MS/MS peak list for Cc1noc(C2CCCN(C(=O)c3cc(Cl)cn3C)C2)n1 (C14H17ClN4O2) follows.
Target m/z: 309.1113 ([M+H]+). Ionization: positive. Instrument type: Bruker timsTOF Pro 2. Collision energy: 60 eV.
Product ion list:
big peaks, above 30% of base peak	142.0062, 114.0113, 87.0004
mid-size peaks, 5-30%	78.0347, 79.0424
small peaks, below 5%	72.9848, 83.0250, 111.9959, 100.9794
